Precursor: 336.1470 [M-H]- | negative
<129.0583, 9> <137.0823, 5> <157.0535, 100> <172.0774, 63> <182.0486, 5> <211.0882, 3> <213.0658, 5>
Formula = C18H19N5O2
Precursor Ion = C18H18N5O2-
Smiles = COc1cccc(-c2c[nH]cc2C(=O)NCCNc2ncccn2)c1
Instrument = Bruker timsTOF Pro 2
Collision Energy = 40 eV
Ccs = 186.0
